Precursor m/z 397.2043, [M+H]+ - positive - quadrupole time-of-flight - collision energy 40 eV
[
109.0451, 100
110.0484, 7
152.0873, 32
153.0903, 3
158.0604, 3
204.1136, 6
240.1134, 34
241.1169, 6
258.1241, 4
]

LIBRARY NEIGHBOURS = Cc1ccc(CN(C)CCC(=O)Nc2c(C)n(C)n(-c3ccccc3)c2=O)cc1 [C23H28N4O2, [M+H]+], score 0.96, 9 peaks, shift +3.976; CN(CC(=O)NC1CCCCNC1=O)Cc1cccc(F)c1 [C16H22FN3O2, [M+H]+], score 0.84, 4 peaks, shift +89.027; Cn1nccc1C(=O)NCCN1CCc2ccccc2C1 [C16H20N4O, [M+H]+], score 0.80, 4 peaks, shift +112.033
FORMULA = C22H25FN4O2
FRAGMENTS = 240.1134 C14H14N3O+; 152.0873 C9H11FN+; 109.0451 C7H6F+
DIAGNOSTIC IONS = 109.0451 = fluorobenzyl
GROUPS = amide, tertiary amine, benzene ring, pyrazole, aryl fluoride
SMILES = Cc1c(NC(=O)CCN(C)Cc2ccc(F)cc2)c(=O)n(-c2ccccc2)n1C
